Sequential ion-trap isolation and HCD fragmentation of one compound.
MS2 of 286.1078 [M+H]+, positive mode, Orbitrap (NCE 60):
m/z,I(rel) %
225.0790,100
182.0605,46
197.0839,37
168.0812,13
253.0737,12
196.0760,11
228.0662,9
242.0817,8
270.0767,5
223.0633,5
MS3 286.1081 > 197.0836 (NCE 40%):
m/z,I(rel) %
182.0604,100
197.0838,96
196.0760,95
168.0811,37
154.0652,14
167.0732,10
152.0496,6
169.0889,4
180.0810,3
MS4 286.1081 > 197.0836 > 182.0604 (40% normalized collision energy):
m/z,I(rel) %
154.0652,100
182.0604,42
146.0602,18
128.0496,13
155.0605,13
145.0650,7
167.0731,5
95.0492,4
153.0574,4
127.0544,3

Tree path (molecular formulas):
C16H16NO4+ -(C3H5O3)-> C13H11NO+ -(CH3)-> C12H8NO+
formula	C16H15NO4
class	Quinolines and derivatives / Benzoquinolines
smiles	COc1cc2c(c(OC)c1O)c(=O)c1ccccc1n2C
